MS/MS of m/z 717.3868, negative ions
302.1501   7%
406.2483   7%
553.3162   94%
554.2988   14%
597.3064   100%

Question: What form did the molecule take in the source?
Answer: [M+HCOO]-
Question: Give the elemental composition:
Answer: C39H52N4O6
Question: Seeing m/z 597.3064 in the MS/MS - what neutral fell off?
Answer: C5H12O3
Question: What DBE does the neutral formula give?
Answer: 16
Question: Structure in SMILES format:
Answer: CC(C)CC(NC(=O)C(Cc1ccccc1)CC(O)C(Cc1ccccc1)NC(=O)OC(C)(C)C)C(=O)NC(Cc1ccccc1)C(N)=O
Question: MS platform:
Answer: Orbitrap ID-X
Question: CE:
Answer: NCE 20
